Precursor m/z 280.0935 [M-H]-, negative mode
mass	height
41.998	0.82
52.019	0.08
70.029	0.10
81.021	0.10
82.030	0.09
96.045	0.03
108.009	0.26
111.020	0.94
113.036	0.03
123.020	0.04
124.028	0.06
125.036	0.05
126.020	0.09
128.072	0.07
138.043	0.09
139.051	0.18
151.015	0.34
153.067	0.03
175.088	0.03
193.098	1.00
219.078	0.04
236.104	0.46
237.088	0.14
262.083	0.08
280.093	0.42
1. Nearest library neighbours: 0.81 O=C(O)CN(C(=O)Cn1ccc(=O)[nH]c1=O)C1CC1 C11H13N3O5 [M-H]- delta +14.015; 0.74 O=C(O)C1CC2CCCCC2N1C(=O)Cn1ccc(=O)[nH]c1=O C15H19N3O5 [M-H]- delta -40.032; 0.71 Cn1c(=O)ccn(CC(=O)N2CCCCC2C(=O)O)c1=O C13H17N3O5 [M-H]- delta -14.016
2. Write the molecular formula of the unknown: C12H15N3O5
3. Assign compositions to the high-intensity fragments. 236.104 C11H14N3O3-; 151.015 C6H3N2O3-; 111.020 C4H3N2O2-; 108.009 C5H2NO2-; 82.030 C4H4NO-; 81.021 C4H3NO-; 70.029 C3H4NO-; 41.998 CNO-
4. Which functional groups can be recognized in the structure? carboxylic acid; amide; pyrimidine
5. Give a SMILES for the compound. O=C(O)CN(CC1CC1)C(=O)Cn1ccc(=O)[nH]c1=O
6. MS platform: Orbitrap ID-X
7. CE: NCE 20/30/60 merged
